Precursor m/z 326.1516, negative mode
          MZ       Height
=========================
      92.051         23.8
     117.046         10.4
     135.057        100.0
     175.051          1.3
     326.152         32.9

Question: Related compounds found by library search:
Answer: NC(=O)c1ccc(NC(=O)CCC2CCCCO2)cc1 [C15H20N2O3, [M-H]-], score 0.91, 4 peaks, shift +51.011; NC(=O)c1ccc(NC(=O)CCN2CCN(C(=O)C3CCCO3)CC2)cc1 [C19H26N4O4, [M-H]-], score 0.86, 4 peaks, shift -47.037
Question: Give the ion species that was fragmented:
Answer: [M-H]-
Question: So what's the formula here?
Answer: C18H21N3O3
Question: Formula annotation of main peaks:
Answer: 135.057 C7H7N2O-, 117.046 C7H5N2-, 92.051 C6H6N-
Question: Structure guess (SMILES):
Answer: COc1ccc(C)cc1NCCC(=O)Nc1ccc(C(N)=O)cc1
Question: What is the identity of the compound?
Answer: 4-{3-[(2-methoxy-5-methylphenyl)amino]propanamido}benzamide
Question: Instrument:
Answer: Bruker timsTOF Pro 2
Question: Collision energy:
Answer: 20/40/60 eV combined
Question: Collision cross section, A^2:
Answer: 186.0
